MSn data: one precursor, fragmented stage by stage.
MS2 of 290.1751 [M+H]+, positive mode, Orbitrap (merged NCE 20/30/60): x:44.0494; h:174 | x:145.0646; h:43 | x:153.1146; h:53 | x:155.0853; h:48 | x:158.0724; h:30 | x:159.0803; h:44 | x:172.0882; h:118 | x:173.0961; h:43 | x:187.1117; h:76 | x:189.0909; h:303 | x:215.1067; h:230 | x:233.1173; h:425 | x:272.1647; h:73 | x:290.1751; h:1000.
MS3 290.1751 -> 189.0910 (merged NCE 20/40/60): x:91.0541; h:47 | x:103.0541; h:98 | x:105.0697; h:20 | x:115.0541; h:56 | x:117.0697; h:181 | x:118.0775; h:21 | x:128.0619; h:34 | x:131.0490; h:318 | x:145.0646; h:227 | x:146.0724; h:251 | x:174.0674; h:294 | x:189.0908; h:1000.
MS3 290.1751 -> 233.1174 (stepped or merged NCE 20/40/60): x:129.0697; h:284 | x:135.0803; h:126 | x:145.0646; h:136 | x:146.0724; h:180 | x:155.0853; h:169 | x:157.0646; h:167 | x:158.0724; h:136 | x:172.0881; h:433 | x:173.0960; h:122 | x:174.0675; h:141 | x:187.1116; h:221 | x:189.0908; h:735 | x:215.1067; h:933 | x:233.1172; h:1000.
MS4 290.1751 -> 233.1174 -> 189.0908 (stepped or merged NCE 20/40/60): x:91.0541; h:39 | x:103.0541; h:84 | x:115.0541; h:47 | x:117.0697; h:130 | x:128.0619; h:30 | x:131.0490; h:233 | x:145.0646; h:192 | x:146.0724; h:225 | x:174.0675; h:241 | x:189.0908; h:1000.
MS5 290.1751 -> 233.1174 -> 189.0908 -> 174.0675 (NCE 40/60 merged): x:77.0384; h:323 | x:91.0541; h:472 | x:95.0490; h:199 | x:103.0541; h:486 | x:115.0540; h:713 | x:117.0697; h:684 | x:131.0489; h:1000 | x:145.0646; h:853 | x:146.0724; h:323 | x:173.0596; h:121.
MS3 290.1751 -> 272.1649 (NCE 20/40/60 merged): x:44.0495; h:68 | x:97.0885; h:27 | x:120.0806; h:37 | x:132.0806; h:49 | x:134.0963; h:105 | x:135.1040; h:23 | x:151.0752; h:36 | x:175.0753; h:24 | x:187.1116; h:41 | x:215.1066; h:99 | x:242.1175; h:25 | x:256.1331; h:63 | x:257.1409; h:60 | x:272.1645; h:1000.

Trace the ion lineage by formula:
C17H24NO3+ -(C5H11NO)-> C12H13O2+
C17H24NO3+ -(C3H7N)-> C14H17O3+ -(C2H4O)-> C12H13O2+ -(CH3)-> C11H10O2+
C17H24NO3+ -(H2O)-> C17H22NO2+
Formula	C17H23NO3
Class	Amaryllidaceae alkaloids
Np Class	Alkaloids; Tyrosine alkaloids; Amarylidaceae alkaloids
Name	Lycoramine
Smiles	O1c2c(OC)ccc3c2C2(CCC(O)CC12)CCN(C)C3
